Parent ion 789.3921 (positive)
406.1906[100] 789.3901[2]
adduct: [2M+Na]+
formula: C22H26FN3O2
precursor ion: C44H52F2N6NaO4+
fragments: 406.1906 C22H26FN3NaO2+
instrument: Bruker timsTOF Pro 2
collision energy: 20 eV
ccs: 270.4
